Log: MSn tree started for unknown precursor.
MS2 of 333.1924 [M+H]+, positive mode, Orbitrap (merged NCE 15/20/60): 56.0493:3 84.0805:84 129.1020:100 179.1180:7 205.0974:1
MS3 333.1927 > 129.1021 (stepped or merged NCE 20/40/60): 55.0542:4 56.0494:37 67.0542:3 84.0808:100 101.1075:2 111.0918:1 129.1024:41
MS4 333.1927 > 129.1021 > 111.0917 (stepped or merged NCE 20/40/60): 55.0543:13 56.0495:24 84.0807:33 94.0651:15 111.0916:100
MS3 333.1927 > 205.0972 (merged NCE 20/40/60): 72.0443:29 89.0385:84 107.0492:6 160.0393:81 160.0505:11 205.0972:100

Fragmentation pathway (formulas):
C17H25N4O3+ -(C11H12N2O2)-> C6H13N2O+ -(H2O)-> C6H11N2+
C17H25N4O3+ -(C6H12N2O)-> C11H13N2O2+
{"formula": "C17H24N4O3", "smiles": "CN(C)C(=O)c1ccc(CNC(=O)NC2CCCCNC2=O)cc1"}
